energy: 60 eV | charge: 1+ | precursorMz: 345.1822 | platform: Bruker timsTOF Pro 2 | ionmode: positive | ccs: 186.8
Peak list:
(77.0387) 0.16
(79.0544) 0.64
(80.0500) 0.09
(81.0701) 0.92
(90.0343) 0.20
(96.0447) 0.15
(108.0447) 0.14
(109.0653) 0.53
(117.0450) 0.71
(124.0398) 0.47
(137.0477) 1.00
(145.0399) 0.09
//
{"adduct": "[M+H]+", "formula": "C19H24N2O4", "diagnostic_ions": "77.0387 = phenyl", "smiles": "COc1ccc(NC(=O)C2C3CCCC32)cc1OCC(=O)NC1CC1"}
